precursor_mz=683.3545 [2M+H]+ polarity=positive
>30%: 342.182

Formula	C19H23N3O3
Precursor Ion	C38H47N6O6+
Instrument	Bruker timsTOF Pro 2
Collision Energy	20 eV
Ccs	244.6
